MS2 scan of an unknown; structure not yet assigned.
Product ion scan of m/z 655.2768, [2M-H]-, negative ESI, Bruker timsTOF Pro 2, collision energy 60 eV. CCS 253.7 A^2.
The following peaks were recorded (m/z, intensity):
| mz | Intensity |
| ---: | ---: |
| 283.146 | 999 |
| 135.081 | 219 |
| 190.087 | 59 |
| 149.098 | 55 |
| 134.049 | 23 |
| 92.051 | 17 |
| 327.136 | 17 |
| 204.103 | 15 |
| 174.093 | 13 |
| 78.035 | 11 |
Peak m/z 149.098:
C10H13O-
What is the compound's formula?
C18H20N2O4
Annotated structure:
COc1cccc(C(C)(C)CNC(=O)c2cccc(C(=O)O)n2)c1
